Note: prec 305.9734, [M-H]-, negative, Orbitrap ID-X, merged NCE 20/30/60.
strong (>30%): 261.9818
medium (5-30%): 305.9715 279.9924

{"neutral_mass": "306.9803", "formula": "C14H7Cl2NO3", "precursor_ion": "C14H6Cl2NO3-", "rdbe": "11", "smiles": "O=C(O)c1ccc2nc(-c3cc(Cl)cc(Cl)c3)oc2c1", "name": "Tafamidis"}
